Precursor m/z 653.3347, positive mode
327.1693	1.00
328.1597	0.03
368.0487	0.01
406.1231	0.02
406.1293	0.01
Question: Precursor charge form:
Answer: [2M+H]+
Question: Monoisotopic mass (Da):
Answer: 326.1630
Question: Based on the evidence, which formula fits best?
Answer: C19H22N2O3
Question: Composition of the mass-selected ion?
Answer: C38H45N4O6+
Question: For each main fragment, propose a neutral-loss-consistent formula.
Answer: 327.1693 C19H23N2O3+
Question: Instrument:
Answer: Bruker timsTOF Pro 2
Question: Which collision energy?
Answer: 20 eV
Question: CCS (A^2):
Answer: 252.3
